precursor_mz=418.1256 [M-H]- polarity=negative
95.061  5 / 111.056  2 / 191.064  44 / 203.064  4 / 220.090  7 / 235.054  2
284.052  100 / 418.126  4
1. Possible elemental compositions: C15H17F4N7O3 (-0.1 ppm), C20H25N3O3S2 (-2.0 ppm), C17H26NO9P (-3.9 ppm), C13H31ClN5O2PS2 (-3.9 ppm), C17H26ClF4NO2S (+4.7 ppm); 87 CHNOPSFCl formulas within 5 ppm
2. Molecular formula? C20H25N3O3S2
3. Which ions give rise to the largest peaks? 284.052 C11H14N3O2S2-, 191.064 C10H11N2S-, 95.061 C5H7N2-
4. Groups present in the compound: methoxy; sulfonamide; benzene ring; thiophene; pyrazole
5. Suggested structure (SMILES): COc1ccc(CCS(=O)(=O)NCC(c2ccsc2)n2nc(C)cc2C)cc1
6. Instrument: Orbitrap ID-X
7. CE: NCE 20
